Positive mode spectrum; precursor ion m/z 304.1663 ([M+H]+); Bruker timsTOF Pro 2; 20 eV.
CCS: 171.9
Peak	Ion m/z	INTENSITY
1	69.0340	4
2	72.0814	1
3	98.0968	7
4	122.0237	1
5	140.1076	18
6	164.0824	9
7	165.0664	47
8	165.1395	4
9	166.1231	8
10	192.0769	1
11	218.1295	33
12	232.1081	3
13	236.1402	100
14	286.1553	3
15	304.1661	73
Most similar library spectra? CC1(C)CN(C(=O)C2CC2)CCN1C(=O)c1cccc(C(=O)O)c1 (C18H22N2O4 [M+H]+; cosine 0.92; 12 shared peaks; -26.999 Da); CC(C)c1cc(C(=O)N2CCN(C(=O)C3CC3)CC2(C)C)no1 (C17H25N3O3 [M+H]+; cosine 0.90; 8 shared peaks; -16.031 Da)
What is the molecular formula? C16H21N3O3
What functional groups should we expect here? amide, pyridine, piperazine
Enter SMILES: CC1(C)CN(C(=O)C2CC2)CCN1C(=O)c1cncc(O)c1
